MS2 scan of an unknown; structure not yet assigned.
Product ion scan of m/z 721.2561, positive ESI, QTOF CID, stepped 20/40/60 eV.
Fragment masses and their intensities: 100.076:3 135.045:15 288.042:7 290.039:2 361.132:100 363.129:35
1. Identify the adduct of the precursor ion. [2M+H]+
2. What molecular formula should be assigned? C19H21ClN2O3
3. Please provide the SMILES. CCN(CC)C(=O)c1ccc(NC(=O)c2ccc(OC)cc2)cc1Cl
4. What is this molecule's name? 2-chloro-N,N-diethyl-4-(4-methoxybenzamido)benzamide
